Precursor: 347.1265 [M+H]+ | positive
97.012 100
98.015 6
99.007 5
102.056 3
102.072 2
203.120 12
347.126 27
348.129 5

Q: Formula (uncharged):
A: C15H23FN2O2S2
Q: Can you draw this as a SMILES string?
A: CSCCC(O)C(=O)NCC1CC(F)CN1Cc1cccs1
Q: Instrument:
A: Bruker timsTOF Pro 2
Q: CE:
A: stepped 20/40/60 eV
Q: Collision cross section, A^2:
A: 178.4
